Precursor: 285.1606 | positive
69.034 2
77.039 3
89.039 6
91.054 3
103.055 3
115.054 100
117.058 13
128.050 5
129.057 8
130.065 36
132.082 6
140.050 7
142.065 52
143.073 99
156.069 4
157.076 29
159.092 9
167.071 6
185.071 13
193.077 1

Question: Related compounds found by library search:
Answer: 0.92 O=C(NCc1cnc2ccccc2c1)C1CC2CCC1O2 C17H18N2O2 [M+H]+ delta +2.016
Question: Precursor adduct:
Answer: [M+H]+
Question: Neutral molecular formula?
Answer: C17H20N2O2
Question: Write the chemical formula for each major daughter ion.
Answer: 185.071 C11H9N2O+; 159.092 C10H11N2+; 157.076 C10H9N2+; 143.073 C10H9N+; 142.065 C10H8N+; 140.050 C10H6N+; 130.065 C9H8N+; 129.057 C9H7N+
Question: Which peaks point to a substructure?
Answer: 77.039 = phenyl
Question: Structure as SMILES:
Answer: c1nc2ccccc2cc1CNC(=O)C1CCOC1CC
Question: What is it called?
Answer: rac-(2R,3S)-2-ethyl-N-[(quinolin-3-yl)methyl]oxolane-3-carboxamide
Question: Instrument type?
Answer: Bruker timsTOF Pro 2
Question: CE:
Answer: 60 eV
